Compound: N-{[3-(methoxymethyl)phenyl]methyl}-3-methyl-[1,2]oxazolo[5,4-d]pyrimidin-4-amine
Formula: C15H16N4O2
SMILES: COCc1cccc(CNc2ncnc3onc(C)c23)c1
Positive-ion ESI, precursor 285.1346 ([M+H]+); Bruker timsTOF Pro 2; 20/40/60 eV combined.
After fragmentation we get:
Abundant [> 30 %] at m/z 253.1094 [C14H13N4O+]; 105.0708 [C8H9+]; 285.1354 [C15H17N4O2+].
Less abundant [5–30 %] at m/z 77.0397 [C6H5+]; 103.0552 [C8H7+]; 79.0553 [C6H7+]; 135.0813 [C9H11O+]; 256.1090.
